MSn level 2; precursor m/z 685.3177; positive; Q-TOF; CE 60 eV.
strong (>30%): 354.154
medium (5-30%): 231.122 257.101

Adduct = [2M+Na]+
Formula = C16H21N5O3
Smiles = Cn1ccnc(N2CCCC(NC(=O)NCc3ccoc3)C2)c1=O
Name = 3-[(furan-3-yl)methyl]-1-[1-(4-methyl-3-oxo-3,4-dihydropyrazin-2-yl)piperidin-3-yl]urea
